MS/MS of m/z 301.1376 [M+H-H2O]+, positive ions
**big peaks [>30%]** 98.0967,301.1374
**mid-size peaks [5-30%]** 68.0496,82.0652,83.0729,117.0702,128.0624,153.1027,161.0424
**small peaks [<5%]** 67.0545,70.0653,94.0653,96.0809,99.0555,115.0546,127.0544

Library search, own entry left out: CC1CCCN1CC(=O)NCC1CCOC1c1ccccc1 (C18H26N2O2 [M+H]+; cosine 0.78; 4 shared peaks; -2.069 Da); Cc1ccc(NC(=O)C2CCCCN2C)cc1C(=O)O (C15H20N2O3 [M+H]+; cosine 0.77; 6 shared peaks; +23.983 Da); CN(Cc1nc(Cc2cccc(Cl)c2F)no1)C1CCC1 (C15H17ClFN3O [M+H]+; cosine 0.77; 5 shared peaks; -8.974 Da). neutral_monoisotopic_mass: 318.1402. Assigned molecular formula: C17H22N2O2S. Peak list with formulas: 161.0424 C10H9S+, 153.1027 C8H13N2O+, 98.0967 C6H12N+, 83.0729 C5H9N+, 68.0496 C4H6N+. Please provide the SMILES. CN(CC(O)C1CC1)C(=O)NCCc1csc2ccccc12. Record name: 1-[2-(1-benzothiophen-3-yl)ethyl]-3-(2-cyclopropyl-2-hydroxyethyl)-3-methylurea. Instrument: Bruker timsTOF Pro 2. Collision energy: stepped 20/40/60 eV. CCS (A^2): 165.2.
